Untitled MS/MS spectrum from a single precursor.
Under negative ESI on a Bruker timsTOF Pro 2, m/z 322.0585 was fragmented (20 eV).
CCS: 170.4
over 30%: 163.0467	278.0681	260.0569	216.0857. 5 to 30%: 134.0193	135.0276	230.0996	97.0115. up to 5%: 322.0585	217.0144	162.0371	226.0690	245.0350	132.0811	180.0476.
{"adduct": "[M-H]-", "formula": "C15H17NO3S2", "smiles": "CN(Cc1ccc(S(C)=O)cc1)Cc1csc(C(=O)O)c1"}
